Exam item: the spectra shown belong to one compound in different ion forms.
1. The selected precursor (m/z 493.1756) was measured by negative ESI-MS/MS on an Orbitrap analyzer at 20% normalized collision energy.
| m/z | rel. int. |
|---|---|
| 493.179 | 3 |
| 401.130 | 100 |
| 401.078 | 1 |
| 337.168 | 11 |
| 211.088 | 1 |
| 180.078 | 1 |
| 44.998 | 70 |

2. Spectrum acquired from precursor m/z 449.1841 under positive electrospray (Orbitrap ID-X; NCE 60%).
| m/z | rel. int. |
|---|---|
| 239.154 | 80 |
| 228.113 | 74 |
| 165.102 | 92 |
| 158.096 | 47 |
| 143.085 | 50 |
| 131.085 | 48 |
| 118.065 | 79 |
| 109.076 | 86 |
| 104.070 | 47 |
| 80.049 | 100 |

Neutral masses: 448.1774 from 493.1756 as [M+HCOO]-; 448.1768 from 449.1841 as [M+H]+.
{"formula": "C21H28N4O5S", "fragments": "from the [M+H]+ precursor, 239.154 C16H19N2+, 165.102 C9H13N2O+, 131.085 C10H11+, 109.076 C6H9N2+, 80.049 C5H6N+", "name": "ETHYL N-({1-[4-METHYL-5-(4-METHYLPHENYL)-1,1-DIOXIDO-3-ISOTHIAZOLYL]-4-PIPERIDINYL}CARBAMOYL)GLYCINATE", "smiles": "CCOC(=O)CNC(=O)NC1CCN(C2=NS(=O)(=O)C(c3ccc(C)cc3)=C2C)CC1"}
